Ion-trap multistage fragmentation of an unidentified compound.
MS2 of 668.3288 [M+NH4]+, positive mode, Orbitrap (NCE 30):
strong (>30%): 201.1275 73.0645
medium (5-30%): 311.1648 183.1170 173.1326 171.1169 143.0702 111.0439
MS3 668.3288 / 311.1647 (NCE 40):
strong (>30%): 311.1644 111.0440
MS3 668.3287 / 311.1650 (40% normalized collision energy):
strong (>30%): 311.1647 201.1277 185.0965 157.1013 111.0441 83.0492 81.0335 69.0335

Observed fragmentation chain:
C33H50NO13+, minus C13H27NO10 gives C20H23O3+
C33H50NO13+, minus C13H27NO10 gives C20H23O3+
Formula	C33H46O13
Class	Pentacarboxylic acids and derivatives
Np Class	Terpenoids; Diterpenoids
Smiles	CCC(C)(OC(C)=O)C(=O)OC1C(OC(C)=O)CC2C(C)(C3CC4C=COC4O3)C(C)CC(OC(C)=O)C2(COC(C)=O)C12CO2
Name	Clerodendrin b acetate
